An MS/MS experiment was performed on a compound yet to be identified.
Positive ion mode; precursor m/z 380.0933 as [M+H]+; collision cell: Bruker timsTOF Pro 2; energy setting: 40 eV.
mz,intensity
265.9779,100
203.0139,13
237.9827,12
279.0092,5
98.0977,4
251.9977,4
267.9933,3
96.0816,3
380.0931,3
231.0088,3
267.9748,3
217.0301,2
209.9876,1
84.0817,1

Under [M+H]+, neutral M equals 380.0933 - 1.0073 = 379.0860 Da.
Elemental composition C18H19Cl2N3O2 (+1.6 ppm, RDBE 10), picked from 145 formulas within 10 ppm.
Fragment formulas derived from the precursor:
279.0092 C13H9Cl2N2O+, loss of C5H11NO
267.9933 C12H8Cl2NO2+, loss of C6H12N2
265.9779 C12H6Cl2NO2+, loss of C6H14N2
237.9827 C11H6Cl2NO+, loss of C7H14N2O
98.0977 C6H12N+, loss of C12H8Cl2N2O2
The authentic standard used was 6-(2,3-dichlorophenoxy)-N-[(1-methylpyrrolidin-3-yl)methyl]pyridine-3-carboxamide, C18H19Cl2N3O2, SMILES CN1CCC(CNC(=O)c2ccc(Oc3cccc(Cl)c3Cl)nc2)C1.
